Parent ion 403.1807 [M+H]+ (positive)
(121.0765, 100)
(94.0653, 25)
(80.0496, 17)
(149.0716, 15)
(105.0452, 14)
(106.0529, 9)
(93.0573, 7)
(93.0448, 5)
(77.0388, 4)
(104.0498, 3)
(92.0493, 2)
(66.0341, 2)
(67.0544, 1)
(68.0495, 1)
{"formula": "C20H26N4O3S", "fragments": "149.0716 C8H9N2O+, 121.0765 C7H9N2+, 106.0529 C6H6N2+, 105.0452 C6H5N2+, 93.0573 C6H7N+, 93.0448 C5H5N2+, 80.0496 C5H6N+, 77.0388 C6H5+", "diagnostic_ions": "77.0388 = phenyl", "smiles": "Cc1ccc(C)c(S(=O)(=O)N2CCN(C(=O)c3cnn(C)c3C3CC3)CC2)c1", "instrument": "Bruker timsTOF Pro 2", "collision_energy": "60 eV", "ccs": "194.2"}
